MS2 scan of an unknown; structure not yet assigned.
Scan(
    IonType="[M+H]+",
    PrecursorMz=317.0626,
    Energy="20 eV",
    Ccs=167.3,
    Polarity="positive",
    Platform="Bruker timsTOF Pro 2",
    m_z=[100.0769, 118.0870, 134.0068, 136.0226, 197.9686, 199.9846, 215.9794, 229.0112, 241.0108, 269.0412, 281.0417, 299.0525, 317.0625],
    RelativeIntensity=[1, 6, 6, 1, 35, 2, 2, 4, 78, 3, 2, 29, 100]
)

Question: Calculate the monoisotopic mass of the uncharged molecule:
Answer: 316.0551
Question: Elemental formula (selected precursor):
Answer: C12H17N2O4S2+
Question: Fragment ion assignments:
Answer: 299.0525 C12H15N2O3S2+, 241.0108 C9H9N2O2S2+, 197.9686 C7H4NO2S2+, 134.0068 C7H4NS+, 118.0870 C5H12NO2+
Question: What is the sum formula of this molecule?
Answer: C12H16N2O4S2
Question: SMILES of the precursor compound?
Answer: CN(CC(CO)CO)S(=O)(=O)c1cnc2ccsc2c1
